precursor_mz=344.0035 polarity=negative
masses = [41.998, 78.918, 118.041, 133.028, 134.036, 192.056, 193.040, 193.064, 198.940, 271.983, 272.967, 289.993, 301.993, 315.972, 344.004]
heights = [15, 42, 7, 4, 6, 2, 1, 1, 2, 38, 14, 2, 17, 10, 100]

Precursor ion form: [M-H]-
Assigned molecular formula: C15H12BrN3O2
Major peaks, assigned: 301.993 C13H9BrN3O-, 271.983 C12H7BrN3-, 78.918 Br-
Lost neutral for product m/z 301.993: C2H2O
Any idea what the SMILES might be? O=C1CCN(C(=O)c2ccc(Br)cc2)c2cnccc2N1
Instrument: Orbitrap ID-X
Collision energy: stepped or merged NCE 20/45/60
